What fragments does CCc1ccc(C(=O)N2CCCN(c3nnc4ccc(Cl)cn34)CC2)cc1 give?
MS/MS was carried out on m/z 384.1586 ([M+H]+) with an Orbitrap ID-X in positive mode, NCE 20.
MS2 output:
384.158(100) <C20H23ClN5O+>
133.064(27) <C9H9O+>
99.080(2)
